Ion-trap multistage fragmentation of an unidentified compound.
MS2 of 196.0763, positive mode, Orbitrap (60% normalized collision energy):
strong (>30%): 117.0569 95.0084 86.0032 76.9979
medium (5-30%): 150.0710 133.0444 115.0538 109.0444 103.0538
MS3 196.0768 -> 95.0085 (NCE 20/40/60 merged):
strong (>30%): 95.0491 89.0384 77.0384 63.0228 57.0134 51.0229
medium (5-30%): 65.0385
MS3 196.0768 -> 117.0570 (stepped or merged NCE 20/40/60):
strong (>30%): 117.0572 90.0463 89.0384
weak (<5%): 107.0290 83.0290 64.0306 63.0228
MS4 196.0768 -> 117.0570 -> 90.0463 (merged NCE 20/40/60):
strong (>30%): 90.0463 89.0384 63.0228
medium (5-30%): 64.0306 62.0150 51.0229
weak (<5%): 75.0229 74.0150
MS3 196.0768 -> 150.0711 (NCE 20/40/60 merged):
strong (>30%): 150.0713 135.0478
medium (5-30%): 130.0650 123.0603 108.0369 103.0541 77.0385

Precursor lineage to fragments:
C10H11FNO2+ -(C2H4FO2)-> C8H7N+ -(CHN)-> C7H6+
C10H11FNO2+ -(CH2O2)-> C9H9FN+
Adduct: [M+H]+
Formula: C10H10FNO2
Smiles: C(=O)(O)c1c(F)ccc2c1CNCC2
